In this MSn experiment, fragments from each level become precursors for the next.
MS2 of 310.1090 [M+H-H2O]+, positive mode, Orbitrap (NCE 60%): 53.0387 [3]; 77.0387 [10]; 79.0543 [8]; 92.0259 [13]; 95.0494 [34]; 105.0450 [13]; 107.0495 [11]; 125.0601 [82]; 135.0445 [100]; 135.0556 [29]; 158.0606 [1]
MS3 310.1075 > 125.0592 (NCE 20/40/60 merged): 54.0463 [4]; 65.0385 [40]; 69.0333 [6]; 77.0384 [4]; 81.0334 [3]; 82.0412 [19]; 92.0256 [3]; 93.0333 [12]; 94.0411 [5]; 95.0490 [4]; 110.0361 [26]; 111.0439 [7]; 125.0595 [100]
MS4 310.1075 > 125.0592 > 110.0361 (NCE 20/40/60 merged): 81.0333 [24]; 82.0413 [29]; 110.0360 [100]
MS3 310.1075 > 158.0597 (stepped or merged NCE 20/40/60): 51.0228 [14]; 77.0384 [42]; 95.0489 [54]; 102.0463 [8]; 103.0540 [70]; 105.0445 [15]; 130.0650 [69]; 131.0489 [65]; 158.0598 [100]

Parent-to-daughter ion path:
C18H16NO4+ -(C8H8O3)-> C10H8NO+
1. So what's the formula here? C18H17NO5
2. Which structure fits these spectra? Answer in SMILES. c1ccc(OC)cc1C(=O)NCC(O)c1ccc(-c2ccco2)o1
